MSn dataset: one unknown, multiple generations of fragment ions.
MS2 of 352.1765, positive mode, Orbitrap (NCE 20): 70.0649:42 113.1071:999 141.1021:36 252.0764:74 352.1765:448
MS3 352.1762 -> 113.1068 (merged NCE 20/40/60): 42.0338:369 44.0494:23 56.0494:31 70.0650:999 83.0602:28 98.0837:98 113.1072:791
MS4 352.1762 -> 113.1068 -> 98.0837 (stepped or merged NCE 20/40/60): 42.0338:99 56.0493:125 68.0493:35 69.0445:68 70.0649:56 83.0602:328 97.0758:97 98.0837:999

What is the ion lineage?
C19H22N5O2+ -(C13H9N3O2)-> C6H13N2+ -(CH3)-> C5H10N2+
adduct	[M+H]+
formula	C19H21N5O2
name	pirenzepine
smiles	CN1CCN(CC(=O)N2c3ccccc3C(=O)Nc3cccnc32)CC1
